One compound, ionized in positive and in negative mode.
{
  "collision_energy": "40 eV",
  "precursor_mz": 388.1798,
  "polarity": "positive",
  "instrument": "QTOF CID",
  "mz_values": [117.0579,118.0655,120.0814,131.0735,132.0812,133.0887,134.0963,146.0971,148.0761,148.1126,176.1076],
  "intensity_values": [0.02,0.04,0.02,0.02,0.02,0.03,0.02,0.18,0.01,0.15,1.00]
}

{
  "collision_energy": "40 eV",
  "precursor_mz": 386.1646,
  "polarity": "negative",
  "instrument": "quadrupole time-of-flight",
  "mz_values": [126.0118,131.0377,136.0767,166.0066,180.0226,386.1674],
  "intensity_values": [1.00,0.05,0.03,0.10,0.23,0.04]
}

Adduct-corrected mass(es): 387.1725 from 388.1798 as [M+H]+; 387.1719 from 386.1646 as [M-H]-.
Formula: C21H26ClN3O2
Fragments: from the [M+H]+ precursor, 176.1076 C11H14NO+; 148.1126 C10H14N+; 146.0971 C10H12N+; 118.0655 C8H8N+
Smiles: CN(CCC(=O)Nc1cccc(Cl)c1)Cc1ccccc1N1CCOCC1
